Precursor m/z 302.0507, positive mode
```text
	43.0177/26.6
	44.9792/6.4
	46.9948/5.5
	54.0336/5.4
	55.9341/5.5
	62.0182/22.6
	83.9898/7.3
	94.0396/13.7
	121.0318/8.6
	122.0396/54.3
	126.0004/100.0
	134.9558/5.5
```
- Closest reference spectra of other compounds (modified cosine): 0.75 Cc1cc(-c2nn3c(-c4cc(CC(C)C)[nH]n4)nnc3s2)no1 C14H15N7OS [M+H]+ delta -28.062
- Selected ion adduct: [M+H]+
- Top-ranked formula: C13H8FN5OS
- Hydrogen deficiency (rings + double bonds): 12
- Present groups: benzene ring; aryl fluoride
- Enter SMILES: Cc1cc(-c2nn3c(-c4cccc(F)c4)nnc3s2)no1
- Instrument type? Orbitrap ID-X
- Energy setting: NCE 60
